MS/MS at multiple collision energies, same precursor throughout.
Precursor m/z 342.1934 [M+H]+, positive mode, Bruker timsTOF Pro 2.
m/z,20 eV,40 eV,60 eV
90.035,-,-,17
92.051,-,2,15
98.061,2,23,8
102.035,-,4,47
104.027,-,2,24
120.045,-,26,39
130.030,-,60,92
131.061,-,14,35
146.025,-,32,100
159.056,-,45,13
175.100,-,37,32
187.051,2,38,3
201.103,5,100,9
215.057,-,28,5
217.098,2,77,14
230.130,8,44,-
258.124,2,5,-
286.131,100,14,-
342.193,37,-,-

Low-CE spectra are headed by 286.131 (C14H16N5O2+); high-CE spectra are headed by 146.025 (C8H4NO2+).
Q: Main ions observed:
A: 286.131 C14H16N5O2+; 217.098 C12H13N2O2+; 215.057 C10H7N4O2+; 201.103 C12H13N2O+; 187.051 C10H7N2O2+; 159.056 C9H7N2O+; 146.025 C8H4NO2+; 131.061 C8H7N2+
Q: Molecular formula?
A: C18H23N5O2
Q: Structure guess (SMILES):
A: CC(C)(C)n1cc(C(=O)Nc2ccc(C(=O)N3CCCC3)cc2)nn1
Q: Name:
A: 1-tert-butyl-N-[4-(pyrrolidine-1-carbonyl)phenyl]-1H-1,2,3-triazole-4-carboxamide
